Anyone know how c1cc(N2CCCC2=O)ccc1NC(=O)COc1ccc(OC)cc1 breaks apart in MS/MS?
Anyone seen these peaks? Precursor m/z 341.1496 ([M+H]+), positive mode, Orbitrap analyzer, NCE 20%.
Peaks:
strong (>30%): 341.1490 [C19H21N2O4+] 218.1050 [C12H14N2O2+] 217.0972 [C12H13N2O2+] 189.1021 [C11H13N2O+] 177.1021 [C10H13N2O+]
medium (5-30%): 137.0595 [C8H9O2+]
weak (<5%): 133.0519 [C8H7NO+]
